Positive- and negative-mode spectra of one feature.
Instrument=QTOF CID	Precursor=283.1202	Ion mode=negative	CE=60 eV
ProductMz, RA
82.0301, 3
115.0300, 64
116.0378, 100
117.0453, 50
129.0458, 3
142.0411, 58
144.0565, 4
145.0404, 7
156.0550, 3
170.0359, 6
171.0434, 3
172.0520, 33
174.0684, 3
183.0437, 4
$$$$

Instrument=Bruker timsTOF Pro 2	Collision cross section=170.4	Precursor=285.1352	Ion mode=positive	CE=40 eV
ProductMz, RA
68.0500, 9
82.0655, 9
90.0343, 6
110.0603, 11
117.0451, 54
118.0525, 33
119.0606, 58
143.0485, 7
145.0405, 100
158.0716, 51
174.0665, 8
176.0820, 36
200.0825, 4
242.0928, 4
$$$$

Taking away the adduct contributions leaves 284.1275 from 283.1202 as [M-H]-, 284.1279 from 285.1352 as [M+H]+.
Write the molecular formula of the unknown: C15H16N4O2
Label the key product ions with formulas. from the [M-H]- precursor, 172.0520 C9H6N3O-, 142.0411 C8H4N3-, 117.0453 C7H5N2-, 116.0378 C7H4N2-, 115.0300 C7H3N2-
Structure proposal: Cc1onc(C)c1CN(C)C(=O)c1ccc2[nH]cnc2c1
